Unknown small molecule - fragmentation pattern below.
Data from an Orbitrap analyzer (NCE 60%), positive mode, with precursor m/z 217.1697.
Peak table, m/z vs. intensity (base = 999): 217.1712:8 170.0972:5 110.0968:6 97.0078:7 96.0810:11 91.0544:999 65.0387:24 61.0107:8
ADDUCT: [M+H]+
NEUTRAL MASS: 216.1626
PRECURSOR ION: C14H21N2+
FRAGMENTS: 91.0544 C7H7+
DIAGNOSTIC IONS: 91.0544 = benzyl/tropylium
FORMULA: C14H20N2
RDBE: 6
GROUPS: secondary amine, tertiary amine, benzene ring, piperidine
SMILES: C1CC2(CCN1Cc1ccccc1)CNC2
